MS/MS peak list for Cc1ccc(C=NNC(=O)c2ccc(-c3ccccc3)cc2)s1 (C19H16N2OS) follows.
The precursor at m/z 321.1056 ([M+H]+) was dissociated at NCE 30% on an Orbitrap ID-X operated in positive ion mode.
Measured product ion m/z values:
ABUNDANT (above 30% of base peak) | 124.0214 [C6H6NS+], 181.0648 [C13H9O+]
LESS ABUNDANT (5-30%) | 167.0274 [C7H7N2OS+], 180.0809 [C13H10N+], 196.0758 [C13H10NO+], 198.0914 [C13H12NO+], 223.0867 [C14H11N2O+], 321.1056 [C19H17N2OS+]
LOW ABUNDANCE (below 5%) | 155.0854 [C12H11+]
